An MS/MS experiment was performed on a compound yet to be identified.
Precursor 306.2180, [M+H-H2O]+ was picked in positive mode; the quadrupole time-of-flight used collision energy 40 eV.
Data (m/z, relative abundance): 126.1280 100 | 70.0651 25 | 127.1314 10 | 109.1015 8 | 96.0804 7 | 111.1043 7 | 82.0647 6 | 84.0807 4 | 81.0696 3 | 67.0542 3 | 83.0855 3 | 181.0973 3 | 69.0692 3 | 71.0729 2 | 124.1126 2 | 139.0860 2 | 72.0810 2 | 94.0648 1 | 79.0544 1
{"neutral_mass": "323.2209", "precursor_ion": "C17H28N3O2+", "fragments": "126.1280 C8H16N+, 111.1043 C7H13N+, 109.1015 C8H13+, 96.0804 C6H10N+, 70.0651 C4H8N+", "formula": "C17H29N3O3", "smiles": "Cc1noc(C)c1CCCNC(=O)N1CC(C)(C)OC(C)(C)C1"}
